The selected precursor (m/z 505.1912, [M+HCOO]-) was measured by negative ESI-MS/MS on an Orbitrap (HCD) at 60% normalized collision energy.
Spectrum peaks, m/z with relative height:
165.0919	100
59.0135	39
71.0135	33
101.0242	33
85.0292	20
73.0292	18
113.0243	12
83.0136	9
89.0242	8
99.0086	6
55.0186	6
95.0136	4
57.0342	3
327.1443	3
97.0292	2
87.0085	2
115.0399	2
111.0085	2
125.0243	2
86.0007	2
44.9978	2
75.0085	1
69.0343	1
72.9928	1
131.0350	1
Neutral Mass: 460.1945
Formula: C21H32O11
Rdbe: 6
Class: Fatty Acyls / Fatty acyl glycosides
Smiles: CC(CCc1ccc(O)cc1)OC1OC(COC2OCC(O)(CO)C2O)C(O)C(O)C1O
Reported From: Parthenocissus tricuspidata, Betula pubescens, Betula platyphylla and 3 more
